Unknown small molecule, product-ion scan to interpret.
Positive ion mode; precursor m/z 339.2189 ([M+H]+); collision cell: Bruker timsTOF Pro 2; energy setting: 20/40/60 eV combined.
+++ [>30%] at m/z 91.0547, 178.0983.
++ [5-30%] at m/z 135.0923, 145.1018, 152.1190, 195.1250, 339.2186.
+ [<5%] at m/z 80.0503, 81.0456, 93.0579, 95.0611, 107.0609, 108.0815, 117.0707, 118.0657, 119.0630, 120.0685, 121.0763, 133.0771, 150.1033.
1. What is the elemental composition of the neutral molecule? C20H26N4O
2. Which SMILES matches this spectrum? C1(C(NC(=O)N2CCC(c3c[nH]cn3)CC2)c2ccccc2)CCC1
3. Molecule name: N-[cyclobutyl(phenyl)methyl]-4-(1H-imidazol-4-yl)piperidine-1-carboxamide
